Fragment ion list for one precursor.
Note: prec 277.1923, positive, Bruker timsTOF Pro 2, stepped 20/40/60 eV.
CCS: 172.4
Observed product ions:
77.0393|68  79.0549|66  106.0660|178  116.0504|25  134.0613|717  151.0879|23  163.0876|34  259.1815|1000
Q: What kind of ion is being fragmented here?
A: [M+H]+
Q: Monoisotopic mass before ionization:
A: 276.1838
Q: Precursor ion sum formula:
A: C16H25N2O2+
Q: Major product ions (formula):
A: 259.1815 C16H23N2O+, 134.0613 C8H8NO+, 106.0660 C7H8N+
Q: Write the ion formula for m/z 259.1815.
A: C16H23N2O+
Q: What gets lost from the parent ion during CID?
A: H2O (water) to 259.1815
Q: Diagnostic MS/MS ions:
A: 77.0393 = phenyl
Q: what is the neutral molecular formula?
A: C16H24N2O2
Q: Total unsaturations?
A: 6
Q: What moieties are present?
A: amide; alcohol; secondary amine; benzene ring
Q: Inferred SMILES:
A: c1c(CNCC2(O)CCCCCC2)cccc1C(N)=O
